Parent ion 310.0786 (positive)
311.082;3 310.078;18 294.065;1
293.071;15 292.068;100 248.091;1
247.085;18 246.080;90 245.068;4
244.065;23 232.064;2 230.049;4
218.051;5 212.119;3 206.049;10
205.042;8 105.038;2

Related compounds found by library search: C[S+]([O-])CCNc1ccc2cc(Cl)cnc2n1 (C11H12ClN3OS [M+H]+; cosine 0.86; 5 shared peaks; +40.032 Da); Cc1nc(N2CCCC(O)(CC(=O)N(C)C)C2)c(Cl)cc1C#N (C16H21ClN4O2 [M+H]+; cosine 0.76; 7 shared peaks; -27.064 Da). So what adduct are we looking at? [M+H]+. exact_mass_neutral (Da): 309.0703. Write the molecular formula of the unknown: C14H16ClN3OS. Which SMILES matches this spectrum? CC(CS(C)=O)Nc1ccc(-c2ccccc2Cl)nn1. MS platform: Bruker timsTOF Pro 2. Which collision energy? 20 eV. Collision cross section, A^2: 171.6.
